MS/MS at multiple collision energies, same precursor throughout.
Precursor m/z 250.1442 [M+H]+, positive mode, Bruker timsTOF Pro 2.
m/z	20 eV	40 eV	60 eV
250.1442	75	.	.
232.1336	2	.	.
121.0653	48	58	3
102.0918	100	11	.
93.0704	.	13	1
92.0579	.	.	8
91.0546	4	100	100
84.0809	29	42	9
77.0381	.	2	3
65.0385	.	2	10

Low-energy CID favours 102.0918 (C5H12NO+), whereas high-energy CID favours 91.0546 (C7H7+).
FRAGMENTS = 121.0653 C8H9O+; 102.0918 C5H12NO+; 93.0704 C7H9+; 91.0546 C7H7+; 84.0809 C5H10N+; 65.0385 C5H5+
FORMULA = C14H19NO3
SMILES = COc1ccccc1CC(=O)N1CCCC(O)C1
